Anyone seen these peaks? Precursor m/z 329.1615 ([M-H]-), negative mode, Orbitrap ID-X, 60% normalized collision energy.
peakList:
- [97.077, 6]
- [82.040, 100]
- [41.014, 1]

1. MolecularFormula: C17H22N4O3
2. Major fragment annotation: 82.040 C3H4N3-
3. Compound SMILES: CC(C)Cn1ncnc1CN1CCOc2ccccc2C1C(=O)O
